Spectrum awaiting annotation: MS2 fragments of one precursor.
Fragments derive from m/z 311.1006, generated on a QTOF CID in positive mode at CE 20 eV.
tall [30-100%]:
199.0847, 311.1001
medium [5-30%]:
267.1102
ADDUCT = [M+Na]+
FORMULA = C15H16N2O4
GROUPS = carboxylic acid; amide; benzene ring
SMILES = O=C(Nc1cccc(NC(=O)C2(C(=O)O)CC2)c1)C1CC1
